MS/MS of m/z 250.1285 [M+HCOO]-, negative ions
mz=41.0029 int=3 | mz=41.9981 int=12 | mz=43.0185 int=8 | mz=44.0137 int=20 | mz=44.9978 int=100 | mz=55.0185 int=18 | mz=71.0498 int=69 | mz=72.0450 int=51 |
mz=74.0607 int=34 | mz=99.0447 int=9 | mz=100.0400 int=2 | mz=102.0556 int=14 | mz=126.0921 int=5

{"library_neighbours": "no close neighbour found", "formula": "C9H19NO4", "diagnostic_ions": "41.9981 = cyanate", "groups": "amide; alcohol", "smiles": "CC(C)(CO)C(O)C(=O)NCCCO", "instrument": "Orbitrap ID-X", "collision_energy": "NCE 60%"}
